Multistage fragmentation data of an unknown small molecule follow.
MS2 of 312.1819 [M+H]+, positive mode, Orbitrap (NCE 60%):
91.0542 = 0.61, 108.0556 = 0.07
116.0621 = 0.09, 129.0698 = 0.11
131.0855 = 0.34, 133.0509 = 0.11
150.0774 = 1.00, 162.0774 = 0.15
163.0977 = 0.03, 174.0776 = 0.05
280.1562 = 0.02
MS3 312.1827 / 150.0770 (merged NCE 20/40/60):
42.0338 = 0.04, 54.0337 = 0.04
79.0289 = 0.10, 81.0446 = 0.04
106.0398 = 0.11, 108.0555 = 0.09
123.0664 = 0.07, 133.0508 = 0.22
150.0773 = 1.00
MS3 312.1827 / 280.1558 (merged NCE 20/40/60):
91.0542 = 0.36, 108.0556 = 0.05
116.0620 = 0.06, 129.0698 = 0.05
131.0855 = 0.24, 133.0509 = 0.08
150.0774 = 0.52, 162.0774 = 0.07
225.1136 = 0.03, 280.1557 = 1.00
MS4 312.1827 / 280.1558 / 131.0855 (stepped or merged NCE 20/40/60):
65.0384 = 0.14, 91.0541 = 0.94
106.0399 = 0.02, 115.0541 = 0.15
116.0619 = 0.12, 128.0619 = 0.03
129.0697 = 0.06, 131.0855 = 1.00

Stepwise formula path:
C17H22N5O+, minus C11H14O gives C6H8N5+
C17H22N5O+, minus CH4O gives C16H18N5+, minus C6H7N5 gives C10H11+
{"formula": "C17H21N5O", "smiles": "CCC(CNc1ncnc2c1ncn2C)(OC)c1ccccc1"}
